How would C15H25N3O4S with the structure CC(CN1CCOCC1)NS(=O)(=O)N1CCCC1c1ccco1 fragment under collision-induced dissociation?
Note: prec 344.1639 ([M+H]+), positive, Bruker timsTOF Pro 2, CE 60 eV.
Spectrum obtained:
m_z: [70.065, 72.081, 77.039, 79.054, 84.081, 91.055, 93.070, 95.050, 100.076, 103.055, 121.065, 128.108]
i: [7, 4, 9, 3, 2, 7, 7, 3, 100, 12, 6, 9]
